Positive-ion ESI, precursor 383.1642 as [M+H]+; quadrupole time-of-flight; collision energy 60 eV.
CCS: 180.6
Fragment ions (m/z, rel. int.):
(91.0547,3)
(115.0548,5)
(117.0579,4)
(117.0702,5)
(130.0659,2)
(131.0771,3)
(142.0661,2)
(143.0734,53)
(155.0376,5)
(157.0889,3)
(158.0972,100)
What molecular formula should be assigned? C21H23ClN4O. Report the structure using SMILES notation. CC(C(=O)N1CCN(c2ccc(Cl)cn2)CC1)c1cn(C)c2ccccc12. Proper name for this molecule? 1-[4-(5-chloropyridin-2-yl)piperazin-1-yl]-2-(1-methyl-1H-indol-3-yl)propan-1-one.
